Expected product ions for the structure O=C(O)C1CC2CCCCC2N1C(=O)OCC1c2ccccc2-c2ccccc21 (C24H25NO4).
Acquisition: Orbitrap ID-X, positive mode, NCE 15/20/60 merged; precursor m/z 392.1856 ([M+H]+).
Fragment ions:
**Abundant (>30%)** 179.0856 [C14H11+] 178.0778 [C14H10+] 170.1177 [C9H16NO2+] 168.1020 [C9H14NO2+]
**Less abundant (5-30%)** 214.1077 [C10H16NO4+] 196.0969 [C10H14NO3+] 124.1119 [C8H14N+] 81.0696 [C6H9+] 74.0234 [C2H4NO2+]
**Low abundance (<5%)** 348.1960 [C23H26NO2+] 150.0912 [C9H12NO+] 107.0852 [C8H11+] 79.0539 [C6H7+]
